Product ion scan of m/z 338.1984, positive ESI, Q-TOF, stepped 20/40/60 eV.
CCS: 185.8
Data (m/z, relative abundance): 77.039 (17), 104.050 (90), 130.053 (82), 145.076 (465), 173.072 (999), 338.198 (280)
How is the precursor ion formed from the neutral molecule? [M+H]+. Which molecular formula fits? C19H23N5O. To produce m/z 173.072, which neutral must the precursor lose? C9H15N3. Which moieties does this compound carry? amide; benzene ring; piperidine; imidazole; pyrazole. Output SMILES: Cc1cc(C2CCCN(C(=O)c3ccc4c(c3)nc(C)n4C)C2)n[nH]1.
